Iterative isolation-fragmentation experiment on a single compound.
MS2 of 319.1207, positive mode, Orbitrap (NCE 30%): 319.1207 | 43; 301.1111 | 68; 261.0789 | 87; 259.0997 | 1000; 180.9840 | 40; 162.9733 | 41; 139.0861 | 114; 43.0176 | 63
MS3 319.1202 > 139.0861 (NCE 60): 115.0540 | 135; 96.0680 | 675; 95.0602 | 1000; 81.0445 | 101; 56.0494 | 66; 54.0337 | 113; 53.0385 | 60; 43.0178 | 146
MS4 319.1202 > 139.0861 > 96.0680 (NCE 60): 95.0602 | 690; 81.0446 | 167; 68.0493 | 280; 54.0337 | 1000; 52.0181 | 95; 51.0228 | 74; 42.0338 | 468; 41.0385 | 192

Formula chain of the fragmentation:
C17H20ClN2O2+ -(C10H9ClO)-> C7H11N2O+ -(C2H3O)-> C5H8N2+
ADDUCT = [M+H]+
FORMULA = C17H19ClN2O2
SMILES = CC1(O)Cc2n[nH]c(C)c2C(c2ccc(Cl)cc2)C1C(C)=O
